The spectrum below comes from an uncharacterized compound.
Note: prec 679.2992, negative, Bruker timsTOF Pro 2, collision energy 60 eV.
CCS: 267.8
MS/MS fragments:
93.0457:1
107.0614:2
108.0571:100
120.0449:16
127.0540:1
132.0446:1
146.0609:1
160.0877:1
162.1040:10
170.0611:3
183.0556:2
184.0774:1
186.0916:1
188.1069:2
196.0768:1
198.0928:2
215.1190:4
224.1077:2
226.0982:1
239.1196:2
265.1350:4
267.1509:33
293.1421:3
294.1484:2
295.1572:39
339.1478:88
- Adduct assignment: [2M-H]-
- Formula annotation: C18H20N4O3
- SMILES: CN(c1cccnn1)C1CCN(C(=O)c2cccc(C(=O)O)c2)CC1
- Compound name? 3-{4-[methyl(pyridazin-3-yl)amino]piperidine-1-carbonyl}benzoic acid
